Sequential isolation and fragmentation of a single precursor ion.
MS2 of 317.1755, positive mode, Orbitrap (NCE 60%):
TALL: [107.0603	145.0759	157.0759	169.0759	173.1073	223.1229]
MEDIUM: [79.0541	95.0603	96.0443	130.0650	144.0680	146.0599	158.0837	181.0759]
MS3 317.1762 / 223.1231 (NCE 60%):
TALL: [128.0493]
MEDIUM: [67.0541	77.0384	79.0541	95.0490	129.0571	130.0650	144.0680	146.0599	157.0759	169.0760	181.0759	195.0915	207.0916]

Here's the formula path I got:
C20H21N4+, minus C5H6N2 gives C15H15N2+
The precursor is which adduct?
[M+H]+
Determine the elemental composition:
C20H20N4
Q: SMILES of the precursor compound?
c1cccc(N2CC3CCN(c4nccc5ccccc45)C3C2)n1
